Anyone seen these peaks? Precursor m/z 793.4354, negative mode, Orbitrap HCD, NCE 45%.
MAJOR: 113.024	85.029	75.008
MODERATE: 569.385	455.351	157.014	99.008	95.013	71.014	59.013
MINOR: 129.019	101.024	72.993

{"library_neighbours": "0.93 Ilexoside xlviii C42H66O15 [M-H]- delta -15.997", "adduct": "[M-H]-", "formula": "C42H66O14", "class": "Terpene glycosides", "np_class": "Terpenoids > Triterpenoids > Oleanane triterpenoids", "groups": "carboxylic acid, ester, alcohol, glycoside", "name": "Wedelin", "smiles": "CC1(C)CCC2(C(=O)OC3OC(CO)C(O)C(O)C3O)CCC3(C)C(=CCC4C5(C)CCC(OC6OC(C(=O)O)C(O)C(O)C6O)C(C)(C)C5CCC43C)C2C1"}
